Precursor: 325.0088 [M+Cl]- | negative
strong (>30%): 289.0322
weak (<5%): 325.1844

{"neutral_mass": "290.0395", "candidate_formulas": "C10H14N2O4S2 (-0.3 ppm), C13H11ClN4S (+0.4 ppm), C8H15ClO9 (-3.7 ppm), C7H15FN2O5S2 (-4.3 ppm), C12H15ClO4S (+5.0 ppm); 30 CHNOPSFCl formulas within 5 ppm", "formula": "C10H14N2O4S2", "precursor_ion": "C10H14ClN2O4S2-", "fragments": "289.0322 C10H13N2O4S2-", "smiles": "C1(C)(NC(=O)c2csc(S(N)(=O)=O)c2)CCOC1", "instrument": "Orbitrap ID-X", "collision_energy": "20% (normalized)"}
